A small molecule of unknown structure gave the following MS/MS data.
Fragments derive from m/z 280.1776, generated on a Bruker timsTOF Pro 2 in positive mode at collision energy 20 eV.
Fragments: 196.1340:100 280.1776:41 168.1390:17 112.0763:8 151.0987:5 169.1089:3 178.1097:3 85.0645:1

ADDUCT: [M+H]+
FORMULA: C13H21N5O2
SMILES: CC(C)(C)C(=O)N1CCCC(C(=O)Nc2nnc[nH]2)C1
